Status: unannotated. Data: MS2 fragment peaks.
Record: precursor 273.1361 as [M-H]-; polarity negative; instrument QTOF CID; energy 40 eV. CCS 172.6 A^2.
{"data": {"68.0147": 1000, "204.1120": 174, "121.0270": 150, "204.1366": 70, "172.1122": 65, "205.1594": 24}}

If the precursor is [M-H]-, then M = 273.1361 + 1.0073 = 274.1434 Da.
Formula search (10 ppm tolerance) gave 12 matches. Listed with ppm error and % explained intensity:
C14H18N4O2 +1.5 ppm, 98%
C11H19FN4O3 -2.7 ppm, 87%
C12H23N2O3P -4.6 ppm, 67%
C9H19ClN8 +4.6 ppm, 67%
C13H23ClN2O2 -5.2 ppm, 67%
Top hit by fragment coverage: C14H18N4O2 [+1.5 ppm, RDBE 8]
Here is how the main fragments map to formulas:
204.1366 C11H16N4-, loss of C3HO2
68.0147 C3H2NO-, loss of C11H15N3O
Substructures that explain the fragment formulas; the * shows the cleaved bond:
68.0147 *c1ccon1
The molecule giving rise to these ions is c1(C(=O)Nc2cc(CC3CCCCC3)n[nH]2)ccon1 (C14H18N4O2).
